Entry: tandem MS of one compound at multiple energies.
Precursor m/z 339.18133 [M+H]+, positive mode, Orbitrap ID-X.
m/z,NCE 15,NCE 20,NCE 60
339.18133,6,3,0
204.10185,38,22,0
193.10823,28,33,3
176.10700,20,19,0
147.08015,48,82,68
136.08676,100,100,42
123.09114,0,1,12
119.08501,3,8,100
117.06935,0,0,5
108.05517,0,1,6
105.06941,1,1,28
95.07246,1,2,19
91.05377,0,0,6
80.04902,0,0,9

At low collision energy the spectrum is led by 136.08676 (C7H10N3+); at high energy, 119.08501 (C9H11+) takes over.
formula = C19H22N4O2
smiles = CCn1cccc1-c1noc(CNC(=O)CCc2cccc(C)c2)n1
